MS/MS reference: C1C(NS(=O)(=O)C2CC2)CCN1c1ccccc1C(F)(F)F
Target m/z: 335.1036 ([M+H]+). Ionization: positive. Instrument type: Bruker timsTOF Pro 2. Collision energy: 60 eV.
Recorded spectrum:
127.0359 534
134.0406 91
145.0264 999
154.0466 246
154.0654 132
159.0419 211
166.0465 118
172.0373 341
Collision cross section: 166.1
